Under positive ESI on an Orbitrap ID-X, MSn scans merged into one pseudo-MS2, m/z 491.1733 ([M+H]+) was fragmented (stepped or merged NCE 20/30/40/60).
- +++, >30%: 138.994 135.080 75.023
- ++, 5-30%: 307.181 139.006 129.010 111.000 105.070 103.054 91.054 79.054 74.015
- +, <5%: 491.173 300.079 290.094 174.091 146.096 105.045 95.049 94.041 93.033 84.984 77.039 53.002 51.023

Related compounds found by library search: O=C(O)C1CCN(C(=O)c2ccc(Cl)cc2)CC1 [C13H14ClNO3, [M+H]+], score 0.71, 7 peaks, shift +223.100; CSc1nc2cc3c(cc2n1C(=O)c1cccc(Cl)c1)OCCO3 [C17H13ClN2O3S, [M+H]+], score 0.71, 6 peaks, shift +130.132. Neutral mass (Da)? 490.1659. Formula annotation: C28H27ClN2O4. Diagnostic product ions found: 91.054 = benzyl/tropylium; 77.039 = phenyl. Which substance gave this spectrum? 4-chloro-N-[1-(4-ethylphenyl)-2,5-dioxopyrrolidin-3-yl]-N-[2-(4-methoxyphenyl)ethyl]benzamide. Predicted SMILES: CCc1ccc(N2C(=O)CC(N(CCc3ccc(OC)cc3)C(=O)c3ccc(Cl)cc3)C2=O)cc1.
